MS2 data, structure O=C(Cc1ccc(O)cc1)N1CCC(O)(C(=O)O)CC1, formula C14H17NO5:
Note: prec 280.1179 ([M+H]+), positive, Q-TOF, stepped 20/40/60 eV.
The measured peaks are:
LARGE (over 30%): 107.0498 [C7H7O+]	146.0819 [C6H12NO3+]	280.1185 [C14H18NO5+]
MEDIUM (5 to 30%): 77.0394 [C6H5+]	82.0656 [C5H8N+]	110.0607 [C6H8NO+]	128.0716 [C6H10NO2+]
SMALL (up to 5%): 99.0447 [C5H7O2+]
